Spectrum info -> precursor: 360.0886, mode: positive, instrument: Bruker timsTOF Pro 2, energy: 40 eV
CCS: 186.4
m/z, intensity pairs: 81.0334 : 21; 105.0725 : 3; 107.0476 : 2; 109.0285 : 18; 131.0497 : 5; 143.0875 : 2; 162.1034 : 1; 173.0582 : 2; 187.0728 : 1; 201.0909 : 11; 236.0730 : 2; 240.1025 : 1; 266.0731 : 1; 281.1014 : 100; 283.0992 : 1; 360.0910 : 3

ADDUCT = [M+Na]+
FORMULA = C16H19NO5S
SMILES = CCOc1ccccc1CNC(=O)c1ccc(CS(C)(=O)=O)o1
